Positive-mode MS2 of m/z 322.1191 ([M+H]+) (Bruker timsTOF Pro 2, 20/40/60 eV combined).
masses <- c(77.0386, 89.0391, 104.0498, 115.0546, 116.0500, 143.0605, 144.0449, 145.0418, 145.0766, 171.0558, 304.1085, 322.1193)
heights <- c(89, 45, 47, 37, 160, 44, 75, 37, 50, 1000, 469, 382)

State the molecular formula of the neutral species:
C18H15N3O3
What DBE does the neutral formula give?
13
Identify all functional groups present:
carboxylic acid; amide; benzene ring; pyrazole
Can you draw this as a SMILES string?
c1c(C(=O)O)ccc(C)c1NC(=O)c1cnn(-c2ccccc2)c1
Which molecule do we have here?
4-methyl-3-(1-phenyl-1H-pyrazole-4-amido)benzoic acid
